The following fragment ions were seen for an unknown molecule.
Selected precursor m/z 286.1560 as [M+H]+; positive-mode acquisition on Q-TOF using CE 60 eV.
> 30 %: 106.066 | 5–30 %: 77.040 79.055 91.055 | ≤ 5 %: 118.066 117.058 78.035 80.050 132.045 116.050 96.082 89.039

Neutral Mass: 285.1477
Precursor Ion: C16H20N3O2+
Fragments: 118.066 C8H8N+; 106.066 C7H8N+; 91.055 C7H7+; 79.055 C6H7+; 77.040 C6H5+
Diagnostic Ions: 91.055 = benzyl/tropylium; 77.040 = phenyl
Formula: C16H19N3O2
Rdbe: 9
Groups: amide; lactam; nitrile; benzene ring
Name: 2-ethyl-2-(2-oxo-2,3,4,5-tetrahydro-1H-1,4-benzodiazepine-4-carbonyl)butanenitrile
Smiles: CCC(C#N)(CC)C(=O)N1CC(=O)Nc2ccccc2C1
